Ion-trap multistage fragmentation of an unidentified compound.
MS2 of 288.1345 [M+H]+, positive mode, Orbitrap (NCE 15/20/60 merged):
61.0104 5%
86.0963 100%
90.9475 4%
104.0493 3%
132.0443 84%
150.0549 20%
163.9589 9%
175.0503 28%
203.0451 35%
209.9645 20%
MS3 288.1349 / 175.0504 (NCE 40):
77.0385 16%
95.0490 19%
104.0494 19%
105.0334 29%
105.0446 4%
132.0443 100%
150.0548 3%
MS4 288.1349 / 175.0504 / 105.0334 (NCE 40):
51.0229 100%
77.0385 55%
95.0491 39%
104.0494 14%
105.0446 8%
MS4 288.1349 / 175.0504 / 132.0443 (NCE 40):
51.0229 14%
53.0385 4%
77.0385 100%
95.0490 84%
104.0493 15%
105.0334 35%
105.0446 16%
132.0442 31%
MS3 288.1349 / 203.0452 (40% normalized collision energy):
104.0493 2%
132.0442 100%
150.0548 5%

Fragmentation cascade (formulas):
C15H18N3O3+, minus C6H11NO gives C9H7N2O2+, minus CHNO gives C8H6NO+
C15H18N3O3+, minus C5H11N gives C10H7N2O3+
FORMULA: C15H17N3O3
SMILES: C(C(=O)N1CCCCC1)n1c(=O)[nH]c(=O)c2ccccc21
